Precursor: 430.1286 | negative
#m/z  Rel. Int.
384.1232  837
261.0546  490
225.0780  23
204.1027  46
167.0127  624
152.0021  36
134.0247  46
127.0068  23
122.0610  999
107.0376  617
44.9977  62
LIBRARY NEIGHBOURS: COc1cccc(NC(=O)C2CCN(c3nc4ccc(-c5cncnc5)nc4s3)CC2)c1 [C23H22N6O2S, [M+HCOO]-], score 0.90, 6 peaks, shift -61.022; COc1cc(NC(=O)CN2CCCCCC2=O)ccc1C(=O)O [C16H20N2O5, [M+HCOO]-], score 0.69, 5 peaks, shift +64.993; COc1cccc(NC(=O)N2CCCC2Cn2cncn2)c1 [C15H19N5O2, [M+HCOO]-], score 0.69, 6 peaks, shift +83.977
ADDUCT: [M+HCOO]-
FORMULA: C19H20ClN5O2
FRAGMENTS: 384.1232 C19H19ClN5O2-; 261.0546 C12H10ClN4O-; 204.1027 C12H14NO2-; 167.0127 C6H4ClN4-; 152.0021 C6H3ClN3-; 134.0247 C7H4NO2-; 122.0610 C7H8NO-
SMILES: n1nc(N2CCC(C(=O)Nc3cccc(OC)c3)CC2)n2cccc(Cl)c12
NAME: 1-{8-CHLORO-[1,2,4]TRIAZOLO[4,3-A]PYRIDIN-3-YL}-N-(3-METHOXYPHENYL)PIPERIDINE-4-CARBOXAMIDE
INSTRUMENT: Orbitrap ID-X, MSn scans merged into one pseudo-MS2
COLLISION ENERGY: stepped or merged NCE 15/20/40/60
